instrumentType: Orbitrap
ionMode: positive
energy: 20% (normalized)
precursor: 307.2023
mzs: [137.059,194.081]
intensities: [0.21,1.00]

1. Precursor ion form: [M+H]+
2. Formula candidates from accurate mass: C14H27FN2O4 (-1.5 ppm), C17H26N2O3 (+2.2 ppm), C15H28F2N2S (+2.9 ppm), C16H31ClO3 (-3.8 ppm); 6 CHNOPSFCl formulas within 5 ppm
3. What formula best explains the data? C17H26N2O3
4. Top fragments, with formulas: 194.081 C10H12NO3+; 137.059 C8H9O2+
5. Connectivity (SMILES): COc1cc(CNC2CCCCCC2)ccc1OCC(N)=O
